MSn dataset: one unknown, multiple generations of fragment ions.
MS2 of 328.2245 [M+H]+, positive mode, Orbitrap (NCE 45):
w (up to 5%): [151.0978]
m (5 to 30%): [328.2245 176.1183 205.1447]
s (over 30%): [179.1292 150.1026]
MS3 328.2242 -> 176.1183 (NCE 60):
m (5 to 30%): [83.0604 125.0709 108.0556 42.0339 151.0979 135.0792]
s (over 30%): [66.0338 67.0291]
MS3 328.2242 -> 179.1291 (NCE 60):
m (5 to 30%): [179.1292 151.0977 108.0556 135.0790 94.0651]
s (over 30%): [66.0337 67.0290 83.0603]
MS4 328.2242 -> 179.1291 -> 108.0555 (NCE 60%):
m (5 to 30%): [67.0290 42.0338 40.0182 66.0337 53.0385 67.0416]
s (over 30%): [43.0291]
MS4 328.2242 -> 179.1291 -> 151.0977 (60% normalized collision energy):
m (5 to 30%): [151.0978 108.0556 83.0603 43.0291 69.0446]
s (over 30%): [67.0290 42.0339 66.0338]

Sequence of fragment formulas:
C17H26N7+ -(C7H12N4)-> C10H14N3+
C17H26N7+ -(C8H11N3)-> C9H15N4+ -(C4H9N)-> C5H6N3+
C17H26N7+ -(C8H11N3)-> C9H15N4+ -(C2H4)-> C7H11N4+
Q: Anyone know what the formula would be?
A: C17H25N7
Q: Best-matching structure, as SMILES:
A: CCNc1cc(C)nc(N2CCN(c3ncc(CC)cn3)CC2)n1
